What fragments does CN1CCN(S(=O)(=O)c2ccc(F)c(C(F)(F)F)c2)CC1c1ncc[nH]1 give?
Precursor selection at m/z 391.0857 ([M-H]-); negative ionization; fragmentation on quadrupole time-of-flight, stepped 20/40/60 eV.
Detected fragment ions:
# Strong (above 30% of base peak)
163.018; 226.980; 391.086
# Medium (5-30%)
107.049; 122.072; 143.011; 178.028; 241.991; 327.124; 371.080
# Weak (below 5%)
208.989
